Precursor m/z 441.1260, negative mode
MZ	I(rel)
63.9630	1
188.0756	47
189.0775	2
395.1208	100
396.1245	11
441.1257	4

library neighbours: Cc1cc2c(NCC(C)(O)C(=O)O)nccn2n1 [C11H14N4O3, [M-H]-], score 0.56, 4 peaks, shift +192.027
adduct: [M+HCOO]-
neutral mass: 396.1274
candidate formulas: C12H16F4N8O3 (-0.9 ppm), C19H25ClN2O3S (+0.9 ppm), C14H22F6N2O2S (-7.1 ppm); 173 CHNOPSFCl formulas within 10 ppm
formula: C19H25ClN2O3S
fragments: 395.1208 C19H24ClN2O3S-, 188.0756 C8H14NO2S-
name: 5,5-dioxo-N-[(1r,3r)-3-(2-chlorophenyl)cyclobutyl]-5lambda6-thia-8-azaspiro[3.6]decane-8-carboxamide
smiles: O=S1(=O)CCN(C(=O)NC2CC(c3ccccc3Cl)C2)CCC12CCC2
instrument: Bruker timsTOF Pro 2
collision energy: stepped 20/40/60 eV
ccs: 204.2
